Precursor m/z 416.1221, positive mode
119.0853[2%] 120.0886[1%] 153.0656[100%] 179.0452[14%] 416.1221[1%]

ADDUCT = [M+H]+
CANDIDATE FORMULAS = C14H22ClF3N5O2P (-0.8 ppm), C21H16F3N3O3 (+1.1 ppm), C18H26ClN3O2S2 (-1.6 ppm), C11H23F2NO13 (+2.6 ppm), C10H25Cl2F2N7O2S (+3.1 ppm); 97 CHNOPSFCl formulas within 5 ppm
FORMULA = C21H16F3N3O3
FRAGMENTS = 179.0452 C8H7N2O3+, 153.0656 C7H9N2O2+
RDBE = 14
SMILES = COc1ccncc1C(=O)NC(=O)Nc1ccc(-c2ccccc2)c(C(F)(F)F)c1
NAME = S1P1 Agonist III
INSTRUMENT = Orbitrap ID-X
COLLISION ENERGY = NCE 20
